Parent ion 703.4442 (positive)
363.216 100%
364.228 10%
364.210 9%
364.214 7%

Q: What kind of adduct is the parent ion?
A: [2M+Na]+
Q: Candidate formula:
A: C20H28N4O
Q: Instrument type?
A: Bruker timsTOF Pro 2
Q: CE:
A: 60 eV
Q: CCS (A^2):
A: 288.5
